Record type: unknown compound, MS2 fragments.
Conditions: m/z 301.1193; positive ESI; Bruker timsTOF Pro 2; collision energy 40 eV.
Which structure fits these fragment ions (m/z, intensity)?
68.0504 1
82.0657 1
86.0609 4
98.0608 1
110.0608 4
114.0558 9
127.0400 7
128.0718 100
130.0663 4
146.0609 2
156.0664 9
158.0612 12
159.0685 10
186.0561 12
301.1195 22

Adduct [M+H]+ -> M = 301.1193 - 1.0073 = 300.1120 Da
With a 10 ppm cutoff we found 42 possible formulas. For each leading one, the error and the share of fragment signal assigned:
C16H16N2O4 +3.4 ppm, 100%
C10H17N6O3P +6.8 ppm, 100%
C9H13FN8O3 +8.5 ppm, 100%
Fragment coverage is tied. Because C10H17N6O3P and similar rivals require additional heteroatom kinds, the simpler C16H16N2O4 is chosen (+3.4 ppm; RDBE 10).
Diagnostic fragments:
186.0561 C11H8NO2+, loss of C5H9NO2
159.0685 C10H9NO+, loss of C6H8NO3
158.0612 C10H8NO+, loss of C6H9NO3
156.0664 C7H10NO3+, loss of C9H7NO
128.0718 C6H10NO2+, loss of C10H7NO2
127.0400 C6H7O3+, loss of C10H10N2O
114.0558 C5H8NO2+, loss of C11H9NO2
Which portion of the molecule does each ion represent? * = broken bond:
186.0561 *C(=O)Cn1ccc(=O)c2ccccc21
159.0685 *Cn1ccc(=O)c2ccccc21
158.0612 *Cn1ccc(=O)c2ccccc21
156.0664 *CC(=O)N1CCC(C(=O)O)C1
Record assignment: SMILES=O=C(O)C1CCN(C(=O)Cn2ccc(=O)c3ccccc32)C1; formula=C16H16N2O4
